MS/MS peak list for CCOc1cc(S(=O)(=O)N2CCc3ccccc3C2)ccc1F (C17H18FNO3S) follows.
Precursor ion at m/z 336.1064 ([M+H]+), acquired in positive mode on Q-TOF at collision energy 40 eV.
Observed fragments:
+++ (above 30% of base peak): m/z 111.024 [C6H4FO+], 127.019, 132.081 [C9H10N+], 139.056 [C8H8FO+]
++ (5-30%): m/z 83.029 [C5H4F+], 91.054 [C7H7+], 105.070 [C8H9+], 109.045 [C7H6F+], 130.065 [C9H8N+], 139.031, 167.062, 174.986 [C6H4FO3S+], 203.018 [C8H8FO3S+]
